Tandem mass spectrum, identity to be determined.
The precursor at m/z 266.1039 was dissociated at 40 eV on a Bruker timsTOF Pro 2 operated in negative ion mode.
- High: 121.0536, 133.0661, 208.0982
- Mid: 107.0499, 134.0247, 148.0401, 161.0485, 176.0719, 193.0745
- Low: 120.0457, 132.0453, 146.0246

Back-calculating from [M-H]-, 266.1039 + 1.0073 yields a neutral mass of 267.1112 Da.
There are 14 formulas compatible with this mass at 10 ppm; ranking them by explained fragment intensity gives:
C13H17NO5 +1.9 ppm, 100%
C7H18N5O4P +5.7 ppm, 90%
C8H18ClN5O3 +5.1 ppm, 87%
C11H14FN5O2 -7.4 ppm, 79%
C12H18N3O2P -9.3 ppm, 79%
Top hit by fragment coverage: C13H17NO5 [+1.9 ppm, RDBE 6]
Major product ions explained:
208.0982 C11H14NO3-, loss of C2H2O2
161.0485 C9H7NO2-, loss of C4H9O3
134.0247 C7H4NO2-, loss of C6H12O3
133.0661 C9H9O-, loss of C4H7NO4
121.0536 C7H7NO-, loss of C6H9O4
Bond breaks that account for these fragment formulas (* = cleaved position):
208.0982 *Oc1ccc(NC(=O)C(C)OC)c(C)c1
121.0536 *Nc1ccc(O*)cc1C
Best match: COC(C)C(=O)Nc1ccc(OCC(=O)O)cc1C [C13H17NO5]
